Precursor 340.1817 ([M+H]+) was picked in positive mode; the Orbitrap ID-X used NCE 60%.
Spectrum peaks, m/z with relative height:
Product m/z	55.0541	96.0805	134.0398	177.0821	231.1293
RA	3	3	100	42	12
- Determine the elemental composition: C20H22FN3O
- What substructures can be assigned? tertiary amine, nitrile, benzene ring, pyridine, piperidine, aryl fluoride
- Can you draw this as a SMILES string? Cc1cc(OCC2CCCN(Cc3ccc(C#N)cc3F)C2)ccn1
